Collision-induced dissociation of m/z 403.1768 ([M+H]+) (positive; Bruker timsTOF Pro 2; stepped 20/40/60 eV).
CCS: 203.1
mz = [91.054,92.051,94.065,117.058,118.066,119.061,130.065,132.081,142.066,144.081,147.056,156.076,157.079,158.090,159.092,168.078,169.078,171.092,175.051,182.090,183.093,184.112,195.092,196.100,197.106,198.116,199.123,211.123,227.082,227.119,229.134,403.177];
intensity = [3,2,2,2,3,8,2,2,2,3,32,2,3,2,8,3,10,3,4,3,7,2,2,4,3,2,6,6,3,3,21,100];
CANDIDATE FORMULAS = C23H22N4O3 (+0.8 ppm), C17H27ClN4O5 (+6.3 ppm), C28H22N2O (-9.2 ppm); 124 CHNOPSFCl formulas within 10 ppm
FORMULA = C23H22N4O3
SMILES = Cc1ccccc1-n1nccc1C1OCCC1C(=O)Nc1ccc2c(c1)CC(=O)N2
